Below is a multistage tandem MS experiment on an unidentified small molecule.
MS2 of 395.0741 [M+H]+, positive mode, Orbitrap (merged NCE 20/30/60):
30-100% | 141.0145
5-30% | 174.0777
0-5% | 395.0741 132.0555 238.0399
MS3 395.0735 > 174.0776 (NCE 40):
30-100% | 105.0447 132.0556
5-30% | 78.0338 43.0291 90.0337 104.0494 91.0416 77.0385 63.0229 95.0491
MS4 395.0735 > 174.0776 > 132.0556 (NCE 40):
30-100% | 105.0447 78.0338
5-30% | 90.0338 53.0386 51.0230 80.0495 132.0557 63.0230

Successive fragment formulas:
C15H13F2N6O3S+ -(C7H5F2NO3S)-> C8H8N5+ -(CH2N2)-> C7H6N3+
FORMULA: C15H12F2N6O3S
SMILES: Nc1nc(Nc2ccc(S(N)(=O)=O)cc2)nn1C(=O)c1c(F)cccc1F
